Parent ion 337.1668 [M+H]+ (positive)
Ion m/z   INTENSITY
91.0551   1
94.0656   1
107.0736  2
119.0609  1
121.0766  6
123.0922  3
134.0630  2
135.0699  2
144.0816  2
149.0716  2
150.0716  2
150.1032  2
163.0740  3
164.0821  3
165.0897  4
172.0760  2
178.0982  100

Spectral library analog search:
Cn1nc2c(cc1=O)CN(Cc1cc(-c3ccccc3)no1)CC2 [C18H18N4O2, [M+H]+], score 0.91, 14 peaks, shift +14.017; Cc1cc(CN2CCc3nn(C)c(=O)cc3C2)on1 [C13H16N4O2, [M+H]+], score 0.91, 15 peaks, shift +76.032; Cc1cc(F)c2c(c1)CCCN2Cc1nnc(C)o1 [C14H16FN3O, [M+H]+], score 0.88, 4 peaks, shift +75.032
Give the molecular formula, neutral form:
C19H20N4O2
Precursor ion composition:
C19H21N4O2+
Does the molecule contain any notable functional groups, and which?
tertiary amine, benzene ring
Annotation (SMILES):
Cc1ccc(-c2cc(CN3CCc4nn(C)c(=O)cc4C3)on2)cc1
Which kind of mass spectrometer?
Bruker timsTOF Pro 2
Collision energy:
40 eV
Collision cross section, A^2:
174.6
